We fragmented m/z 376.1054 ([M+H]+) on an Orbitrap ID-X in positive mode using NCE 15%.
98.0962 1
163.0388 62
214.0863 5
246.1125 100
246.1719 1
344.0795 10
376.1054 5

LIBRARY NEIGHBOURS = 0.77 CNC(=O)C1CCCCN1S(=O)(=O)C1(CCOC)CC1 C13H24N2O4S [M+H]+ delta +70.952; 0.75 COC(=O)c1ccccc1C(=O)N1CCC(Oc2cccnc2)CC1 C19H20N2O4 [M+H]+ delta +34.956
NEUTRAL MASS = 375.0986
CANDIDATE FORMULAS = C20H9N9 (+0.1 ppm), C18H18ClN3O4 (-1.2 ppm), C14H19F2N5OS2 (-4.8 ppm); 63 CHNOPSFCl formulas within 5 ppm
FORMULA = C18H18ClN3O4
SMILES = Clc1cnc(OC2CCCN(C(=O)c3ccccc3C(=O)OC)C2)nc1
